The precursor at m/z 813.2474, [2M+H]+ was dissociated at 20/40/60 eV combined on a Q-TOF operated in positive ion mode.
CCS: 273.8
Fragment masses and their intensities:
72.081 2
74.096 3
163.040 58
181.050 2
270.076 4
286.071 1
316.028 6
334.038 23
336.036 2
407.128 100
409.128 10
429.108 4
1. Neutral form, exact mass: 406.1199
2. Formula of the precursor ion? C38H45N4O12S2+
3. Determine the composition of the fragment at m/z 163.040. C9H7O3+
4. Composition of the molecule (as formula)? C19H22N2O6S
5. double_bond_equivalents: 10
6. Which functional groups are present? amide, phenol, sulfonamide, benzene ring
7. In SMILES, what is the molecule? CCN(CC)S(=O)(=O)c1ccc(O)c(NC(=O)c2cccc3c2OCCO3)c1
